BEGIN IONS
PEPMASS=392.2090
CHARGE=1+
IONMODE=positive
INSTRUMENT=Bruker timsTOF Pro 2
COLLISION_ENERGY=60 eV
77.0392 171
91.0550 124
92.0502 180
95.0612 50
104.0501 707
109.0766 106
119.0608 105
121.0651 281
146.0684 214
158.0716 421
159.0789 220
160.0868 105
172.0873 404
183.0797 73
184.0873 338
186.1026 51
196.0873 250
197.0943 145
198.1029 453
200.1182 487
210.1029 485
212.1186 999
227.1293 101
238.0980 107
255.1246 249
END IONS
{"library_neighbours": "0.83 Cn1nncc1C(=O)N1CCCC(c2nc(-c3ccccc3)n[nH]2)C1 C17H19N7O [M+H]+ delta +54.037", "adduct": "[M+H]+", "formula": "C22H25N5O2", "fragments": "212.1186 C13H14N3+, 200.1182 C12H14N3+, 104.0501 C7H6N+", "smiles": "O=C(NCc1cccc(CO)c1)N1CCCC(c2n[nH]c(-c3ccccc3)n2)C1"}
